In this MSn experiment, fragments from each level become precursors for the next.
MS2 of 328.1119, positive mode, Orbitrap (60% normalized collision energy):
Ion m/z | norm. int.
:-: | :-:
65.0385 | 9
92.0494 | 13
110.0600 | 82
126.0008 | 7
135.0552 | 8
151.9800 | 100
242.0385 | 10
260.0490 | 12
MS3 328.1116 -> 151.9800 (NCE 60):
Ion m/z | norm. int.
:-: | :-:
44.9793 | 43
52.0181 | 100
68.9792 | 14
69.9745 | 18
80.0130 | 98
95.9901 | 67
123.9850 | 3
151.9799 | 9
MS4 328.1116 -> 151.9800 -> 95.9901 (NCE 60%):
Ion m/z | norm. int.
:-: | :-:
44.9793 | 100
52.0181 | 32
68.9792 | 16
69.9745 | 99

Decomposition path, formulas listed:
C17H18N3O2S+ -(C11H16N2)-> C6H2NO2S+ -(C2O2)-> C4H2NS+
Adduct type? [M+H]+
What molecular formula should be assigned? C17H17N3O2S
Elucidated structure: O=c1c2sccc2n(CC2CCC2)c(=O)n1Cc1ccccn1
